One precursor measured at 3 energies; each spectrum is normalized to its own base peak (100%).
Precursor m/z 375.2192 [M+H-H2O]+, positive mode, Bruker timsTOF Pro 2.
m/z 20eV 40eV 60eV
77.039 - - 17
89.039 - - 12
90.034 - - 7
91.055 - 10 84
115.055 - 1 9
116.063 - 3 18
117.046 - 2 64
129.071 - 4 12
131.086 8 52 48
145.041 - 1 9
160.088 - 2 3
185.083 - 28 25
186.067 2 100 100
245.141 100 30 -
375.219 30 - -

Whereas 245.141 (C13H17N4O+) is the most intense fragment under gentle conditions, 186.067 (C10H8N3O+) prevails under harsh ones.
- Fragment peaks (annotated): 245.141 C13H17N4O+; 186.067 C10H8N3O+; 117.046 C7H5N2+; 89.039 C7H5+; 77.039 C6H5+
- Based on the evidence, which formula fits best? C23H28N4O2
- Tentative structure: CC1CCN(c2cc(C(=O)NC3CCN(C(=O)c4ccccc4)CC3)ccn2)C1
